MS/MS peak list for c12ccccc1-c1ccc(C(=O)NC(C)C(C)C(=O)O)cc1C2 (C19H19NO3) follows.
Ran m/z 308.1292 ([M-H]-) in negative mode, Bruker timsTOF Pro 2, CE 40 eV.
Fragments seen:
(73.030,4.1) <C3H5O2->
(164.063,6.0) <C13H8->
(165.070,58.8) <C13H9->
(208.076,100.0) <C14H10NO->
(208.107,2.4)
(234.093,20.4) <C16H12NO->
CCS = 183.3
